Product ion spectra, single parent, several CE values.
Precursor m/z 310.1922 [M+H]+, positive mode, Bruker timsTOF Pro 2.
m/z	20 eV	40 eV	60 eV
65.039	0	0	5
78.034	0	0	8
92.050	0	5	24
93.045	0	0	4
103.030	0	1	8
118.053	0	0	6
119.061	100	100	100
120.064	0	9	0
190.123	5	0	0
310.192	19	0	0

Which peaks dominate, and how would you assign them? 119.061 C7H7N2+; 92.050 C6H6N+. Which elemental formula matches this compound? C19H23N3O. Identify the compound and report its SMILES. N#Cc1cc(CN2CCCC2(CO)Cc2ccccc2)cn1C.
